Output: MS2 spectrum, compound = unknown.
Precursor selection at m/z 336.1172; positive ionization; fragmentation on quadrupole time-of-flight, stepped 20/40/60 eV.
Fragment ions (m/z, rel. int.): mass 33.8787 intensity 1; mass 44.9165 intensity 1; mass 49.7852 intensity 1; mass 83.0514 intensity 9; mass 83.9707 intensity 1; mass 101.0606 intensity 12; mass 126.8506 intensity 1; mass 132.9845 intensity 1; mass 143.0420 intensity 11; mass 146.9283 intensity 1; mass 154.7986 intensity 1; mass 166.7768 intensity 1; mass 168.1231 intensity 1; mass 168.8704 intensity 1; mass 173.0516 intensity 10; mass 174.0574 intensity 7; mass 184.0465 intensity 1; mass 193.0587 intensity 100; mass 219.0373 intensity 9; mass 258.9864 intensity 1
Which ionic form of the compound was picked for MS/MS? [M+H]+. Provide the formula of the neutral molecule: C13H16F3N3O4. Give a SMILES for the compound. O=C(Nc1cccn(CC(F)(F)F)c1=O)NC1(CO)CCOC1.
